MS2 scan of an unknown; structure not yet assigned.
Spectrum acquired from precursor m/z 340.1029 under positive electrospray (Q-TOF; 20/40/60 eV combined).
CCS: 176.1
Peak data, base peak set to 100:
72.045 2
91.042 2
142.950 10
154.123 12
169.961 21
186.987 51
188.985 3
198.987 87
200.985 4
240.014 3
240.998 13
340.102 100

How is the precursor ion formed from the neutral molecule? [M+H]+. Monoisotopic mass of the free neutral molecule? 339.0946. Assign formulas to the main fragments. 240.998 C9H10BrN2O+; 198.987 C7H8BrN2+; 186.987 C6H8BrN2+; 169.961 C6H5BrN+; 154.123 C9H16NO+. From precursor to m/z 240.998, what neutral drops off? C6H13N. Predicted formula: C15H22BrN3O. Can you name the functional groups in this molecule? amide; aniline nitrogen; pyridine; aryl bromide. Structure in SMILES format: C1CCCC(NC(=O)CCNc2ccc(Br)c(C)n2)C1.
